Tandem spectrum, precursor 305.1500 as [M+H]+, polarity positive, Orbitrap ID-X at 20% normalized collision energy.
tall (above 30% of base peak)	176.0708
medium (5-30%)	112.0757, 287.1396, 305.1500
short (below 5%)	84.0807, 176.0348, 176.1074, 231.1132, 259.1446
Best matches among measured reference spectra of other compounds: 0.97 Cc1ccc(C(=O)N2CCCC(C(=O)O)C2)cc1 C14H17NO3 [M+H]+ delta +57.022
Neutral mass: 304.1423
Formulas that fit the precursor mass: C16H20N2O4 (+1.4 ppm), C11H23F3N2O2S (-1.7 ppm), C13H21FN2O5 (-2.4 ppm); 16 CHNOPSFCl formulas within 5 ppm
Formula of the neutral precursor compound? C16H20N2O4
MS2 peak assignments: 287.1396 C16H19N2O3+; 231.1132 C13H15N2O2+; 176.0708 C10H10NO2+; 112.0757 C6H10NO+
Key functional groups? carboxylic acid, amide, benzene ring, piperidine
Canonical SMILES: CCC(=O)Nc1cccc(C(=O)N2CCCC(C(=O)O)C2)c1
